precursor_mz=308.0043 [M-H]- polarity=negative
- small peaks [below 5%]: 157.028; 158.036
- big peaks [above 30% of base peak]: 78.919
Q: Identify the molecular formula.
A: C12H12BrN3O2
Q: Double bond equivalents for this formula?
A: 8
Q: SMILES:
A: O1CCCC1C(=O)Nc1ncc2[nH]ccc2c1Br
Q: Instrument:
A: Bruker timsTOF Pro 2
Q: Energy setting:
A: 60 eV
Q: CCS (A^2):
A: 157.1
